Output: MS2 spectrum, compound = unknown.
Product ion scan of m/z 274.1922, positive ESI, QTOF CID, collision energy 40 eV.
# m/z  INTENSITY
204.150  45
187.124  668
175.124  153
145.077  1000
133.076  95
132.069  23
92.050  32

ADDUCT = [M+H]+
FORMULA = C16H23N3O
NAME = N-[2-(1-propyl-1H-1,3-benzodiazol-2-yl)ethyl]butanamide
SMILES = c12ccccc1n(CCC)c(CCNC(=O)CCC)n2
